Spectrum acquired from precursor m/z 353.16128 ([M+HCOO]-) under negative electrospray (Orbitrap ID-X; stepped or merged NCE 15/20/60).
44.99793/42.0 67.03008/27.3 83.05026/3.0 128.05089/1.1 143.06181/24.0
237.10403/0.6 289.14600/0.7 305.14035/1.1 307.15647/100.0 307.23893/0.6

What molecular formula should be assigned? C18H20N4O
Write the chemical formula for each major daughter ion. 307.15647 C18H19N4O-, 143.06181 C9H7N2-, 67.03008 C3H3N2-
Present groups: alcohol, benzene ring, pyridine, pyrazole
Compound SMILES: OC1CC(Cn2cccn2)CC1Nc1ccnc2ccccc12
